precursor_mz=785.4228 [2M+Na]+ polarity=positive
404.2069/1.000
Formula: C21H27N5O2
Instrument: Bruker timsTOF Pro 2
Collision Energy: 20 eV
Ccs: 288.1
